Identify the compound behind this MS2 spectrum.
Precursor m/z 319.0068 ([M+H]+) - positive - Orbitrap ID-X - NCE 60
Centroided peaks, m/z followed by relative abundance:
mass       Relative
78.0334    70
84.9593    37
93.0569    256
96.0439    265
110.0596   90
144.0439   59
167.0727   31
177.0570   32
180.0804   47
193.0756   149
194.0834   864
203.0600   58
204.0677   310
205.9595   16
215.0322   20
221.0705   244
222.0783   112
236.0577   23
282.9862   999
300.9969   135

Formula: C14H11BrN2O2
Smiles: O=C1Nc2ccc(Br)cc2C1(O)Cc1ccccn1
